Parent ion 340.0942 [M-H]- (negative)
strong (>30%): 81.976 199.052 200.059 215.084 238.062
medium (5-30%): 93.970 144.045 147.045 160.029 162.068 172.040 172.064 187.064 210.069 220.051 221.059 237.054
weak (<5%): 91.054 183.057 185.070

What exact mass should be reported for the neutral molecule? 341.1010. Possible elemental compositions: C9H17ClFN7O4 (+0.1 ppm), C15H17F2N3O2S (+1.5 ppm), C16H20ClNO5 (-4.5 ppm), C17H24ClNS2 (-7.0 ppm); 81 CHNOPSFCl formulas within 10 ppm. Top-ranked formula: C15H17F2N3O2S. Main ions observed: 147.045 C9H7O2-; 144.045 C9H6NO-; 91.054 C7H7-. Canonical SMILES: C=CCc1cc(CNc2nnc(C(F)F)s2)cc(OC)c1OC. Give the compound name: 5-(difluoromethyl)-N-{[3,4-dimethoxy-5-(prop-2-en-1-yl)phenyl]methyl}-1,3,4-thiadiazol-2-amine. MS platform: Bruker timsTOF Pro 2. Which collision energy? 60 eV. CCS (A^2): 183.6.
